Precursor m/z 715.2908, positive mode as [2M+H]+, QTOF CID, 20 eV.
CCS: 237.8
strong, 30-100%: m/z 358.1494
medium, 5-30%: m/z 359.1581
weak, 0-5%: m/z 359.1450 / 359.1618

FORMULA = C15H18F3N5O2
PRECURSOR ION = C30H37F6N10O4+
